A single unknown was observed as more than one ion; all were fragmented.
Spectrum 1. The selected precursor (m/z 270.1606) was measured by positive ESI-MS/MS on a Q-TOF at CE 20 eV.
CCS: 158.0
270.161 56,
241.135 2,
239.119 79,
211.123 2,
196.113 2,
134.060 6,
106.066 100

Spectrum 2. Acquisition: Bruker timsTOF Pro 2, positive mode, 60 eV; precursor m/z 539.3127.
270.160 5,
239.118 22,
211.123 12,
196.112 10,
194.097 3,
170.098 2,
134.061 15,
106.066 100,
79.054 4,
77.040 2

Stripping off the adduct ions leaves 269.1533 from 270.1606 as [M+H]+; 269.1527 from 539.3127 as [2M+H]+.
Q: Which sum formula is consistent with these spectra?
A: C16H19N3O
Q: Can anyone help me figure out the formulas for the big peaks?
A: from the [M+H]+ precursor, 239.119 C15H15N2O+, 134.060 C8H8NO+, 106.066 C7H8N+
Q: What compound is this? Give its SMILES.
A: CNCc1cccc(NC(=O)Cc2ccc(C)nc2)c1
Q: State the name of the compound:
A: N-{3-[(methylamino)methyl]phenyl}-2-(6-methylpyridin-3-yl)acetamide
